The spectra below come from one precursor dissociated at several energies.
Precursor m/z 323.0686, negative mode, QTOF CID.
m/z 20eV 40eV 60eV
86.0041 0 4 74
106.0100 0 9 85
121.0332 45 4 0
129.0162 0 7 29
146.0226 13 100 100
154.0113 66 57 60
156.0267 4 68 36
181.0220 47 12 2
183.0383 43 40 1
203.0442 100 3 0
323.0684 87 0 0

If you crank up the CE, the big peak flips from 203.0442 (C8H6F3N2O-) to 146.0226 (C6H3F3N-).
adduct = [M-H]-
formula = C12H15F3N2O3S
smiles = S(=O)(=O)(CCCC)NCC(=O)Nc1ccc(F)c(F)c1F
name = 2-(butane-1-sulfonamido)-N-(2,3,4-trifluorophenyl)acetamide
